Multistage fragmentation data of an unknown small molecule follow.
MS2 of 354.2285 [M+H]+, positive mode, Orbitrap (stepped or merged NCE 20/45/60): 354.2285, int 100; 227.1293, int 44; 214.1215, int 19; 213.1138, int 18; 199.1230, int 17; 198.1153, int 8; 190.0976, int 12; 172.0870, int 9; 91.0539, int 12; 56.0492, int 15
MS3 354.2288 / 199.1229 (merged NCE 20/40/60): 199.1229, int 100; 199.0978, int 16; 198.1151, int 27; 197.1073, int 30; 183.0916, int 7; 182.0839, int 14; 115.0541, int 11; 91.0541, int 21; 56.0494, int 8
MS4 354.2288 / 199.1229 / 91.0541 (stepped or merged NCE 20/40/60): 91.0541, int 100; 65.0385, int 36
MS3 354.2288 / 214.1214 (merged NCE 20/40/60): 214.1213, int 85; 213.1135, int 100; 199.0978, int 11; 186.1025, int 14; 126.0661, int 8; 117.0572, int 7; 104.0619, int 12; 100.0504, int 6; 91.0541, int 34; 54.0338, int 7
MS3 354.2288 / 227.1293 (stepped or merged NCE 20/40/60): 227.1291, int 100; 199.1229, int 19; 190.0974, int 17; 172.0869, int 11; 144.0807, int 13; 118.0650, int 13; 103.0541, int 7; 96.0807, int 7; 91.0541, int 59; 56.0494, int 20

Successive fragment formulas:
C20H28N5O+, minus C8H14NO gives C12H14N4+
C20H28N5O+, minus C7H13NO gives C13H15N4+
{"formula": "C20H27N5O", "smiles": "CC1CCCCN1C(=O)CN1CCn2c(Cc3ccccc3)nnc2C1"}
